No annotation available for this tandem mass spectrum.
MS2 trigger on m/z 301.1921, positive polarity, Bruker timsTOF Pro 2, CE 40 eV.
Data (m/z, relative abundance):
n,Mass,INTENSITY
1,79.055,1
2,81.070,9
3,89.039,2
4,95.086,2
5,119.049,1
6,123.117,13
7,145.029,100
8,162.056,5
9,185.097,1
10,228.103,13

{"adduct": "[M+H]+", "formula": "C18H24N2O2", "smiles": "c1(C(=O)NC2CC(C)(C)NC(C)(C)C2)cc2ccccc2o1"}
